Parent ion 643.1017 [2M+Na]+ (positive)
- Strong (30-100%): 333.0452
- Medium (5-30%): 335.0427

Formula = C12H14N4O2S2
Fragments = 333.0452 C12H14N4NaO2S2+
Instrument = Bruker timsTOF Pro 2
Collision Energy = 20 eV
Ccs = 247.6
